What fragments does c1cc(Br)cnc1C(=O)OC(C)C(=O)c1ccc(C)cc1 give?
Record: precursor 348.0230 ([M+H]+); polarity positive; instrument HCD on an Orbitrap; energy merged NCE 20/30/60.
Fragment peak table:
below 5%: 79.0415 [C5H5N+], 96.0443 [C5H6NO+], 112.0392, 119.0855 [C9H11+] | 5-30%: 157.9599 [C5H5BrN+], 173.9549 [C5H5BrNO+] | above 30% of base peak: 201.9499 [C6H5BrNO2+], 348.0228 [C16H15BrNO3+]
